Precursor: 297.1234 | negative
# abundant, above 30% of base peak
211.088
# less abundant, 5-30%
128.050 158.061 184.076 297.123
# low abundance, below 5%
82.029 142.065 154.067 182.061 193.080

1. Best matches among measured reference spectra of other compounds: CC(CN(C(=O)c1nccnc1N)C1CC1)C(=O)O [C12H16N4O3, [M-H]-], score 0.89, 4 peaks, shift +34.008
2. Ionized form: [M-H]-
3. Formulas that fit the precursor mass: C13H22F3O2P (-0.9 ppm), C14H22ClF3O (-1.5 ppm), C17H18N2O3 (-3.6 ppm), C14H28Cl2S (+6.0 ppm), C11H24Cl2N4O (-6.8 ppm); 34 CHNOPSFCl formulas within 10 ppm
4. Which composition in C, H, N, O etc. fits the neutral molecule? C17H18N2O3
5. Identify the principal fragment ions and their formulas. 211.088 C13H11N2O-, 158.061 C10H8NO-, 128.050 C9H6N-, 82.029 C4H4NO-
6. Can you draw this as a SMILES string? CC(CN(C(=O)c1ccc2ncccc2c1)C1CC1)C(=O)O
7. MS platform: Bruker timsTOF Pro 2
8. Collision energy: stepped 20/40/60 eV
9. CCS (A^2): 179.9
